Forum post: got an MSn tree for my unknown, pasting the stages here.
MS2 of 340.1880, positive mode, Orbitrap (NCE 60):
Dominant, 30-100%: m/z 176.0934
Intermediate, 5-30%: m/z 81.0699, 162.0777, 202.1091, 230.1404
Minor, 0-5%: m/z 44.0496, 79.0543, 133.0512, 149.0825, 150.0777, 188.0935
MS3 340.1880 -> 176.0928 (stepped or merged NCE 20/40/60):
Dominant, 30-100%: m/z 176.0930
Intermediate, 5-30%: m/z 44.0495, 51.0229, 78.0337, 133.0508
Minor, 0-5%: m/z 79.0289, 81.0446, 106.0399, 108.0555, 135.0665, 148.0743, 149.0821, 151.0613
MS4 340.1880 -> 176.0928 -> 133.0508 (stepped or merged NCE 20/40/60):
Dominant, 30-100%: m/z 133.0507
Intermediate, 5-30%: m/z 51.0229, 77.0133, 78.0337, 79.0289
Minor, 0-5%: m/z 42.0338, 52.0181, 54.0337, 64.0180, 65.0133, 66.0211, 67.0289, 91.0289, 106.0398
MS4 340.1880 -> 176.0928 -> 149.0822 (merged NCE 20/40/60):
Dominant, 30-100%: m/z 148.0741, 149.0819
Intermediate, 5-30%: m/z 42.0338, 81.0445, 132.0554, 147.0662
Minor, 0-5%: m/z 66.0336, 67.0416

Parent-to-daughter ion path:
C17H22N7O+ -(C9H12N2O)-> C8H10N5+ -(C2H5N)-> C6H5N4+
C17H22N7O+ -(C9H12N2O)-> C8H10N5+ -(CHN)-> C7H9N4+
Adduct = [M+H]+
Formula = C17H21N7O
Smiles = Cc1cnc(OCC2CCCN(c3ncnc4c3cnn4C)C2)nc1
